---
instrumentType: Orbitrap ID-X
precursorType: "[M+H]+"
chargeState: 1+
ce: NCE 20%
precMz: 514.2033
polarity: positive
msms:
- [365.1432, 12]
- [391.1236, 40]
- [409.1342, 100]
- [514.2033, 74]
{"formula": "C27H27N7O2S", "class": "Diazanaphthalenes / Naphthyridines", "smiles": "Cc1cnc(CNC(=O)c2c(=O)c3ccc(N4CCCN(C)CC4)nc3n3c2sc2ccccc23)cn1"}
